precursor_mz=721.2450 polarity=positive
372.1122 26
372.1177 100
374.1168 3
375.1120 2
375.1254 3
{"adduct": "[2M+Na]+", "formula": "C14H21F2N3O3S", "instrument": "Bruker timsTOF Pro 2", "collision_energy": "40 eV", "ccs": "243.2"}
